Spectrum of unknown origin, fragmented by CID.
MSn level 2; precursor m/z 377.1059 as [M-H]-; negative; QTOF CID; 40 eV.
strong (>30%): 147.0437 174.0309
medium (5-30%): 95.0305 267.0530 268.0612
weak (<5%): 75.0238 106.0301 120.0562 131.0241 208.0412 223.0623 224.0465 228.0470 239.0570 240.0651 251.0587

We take [M-H]-, so the intact neutral weighs 377.1059 + 1.0073 = 378.1132 Da.
Formula: C20H15FN4O3, +0.9 ppm, RDBE 15 (one of 142 candidates at 10 ppm).
Interpreting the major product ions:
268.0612 C13H8N4O3-, loss of C7H6F
267.0530 C13H7N4O3-, loss of C7H7F
174.0309 C8H4N3O2-, loss of C12H10FNO
95.0305 C6H4F-, loss of C14H10N4O3
Fragmentation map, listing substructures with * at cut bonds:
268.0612 *Oc1ncccc1C(=O)Nc1ccc2[nH]c(=O)[nH]c2c1
267.0530 *Oc1ncccc1C(=O)Nc1ccc2[nH]c(=O)[nH]c2c1
174.0309 *C(=O)Nc1ccc2[nH]c(=O)[nH]c2c1
95.0305 *c1ccccc1F
ID: O=C(Nc1ccc2[nH]c(=O)[nH]c2c1)c1cccnc1OCc1ccccc1F  FORMULA: C20H15FN4O3
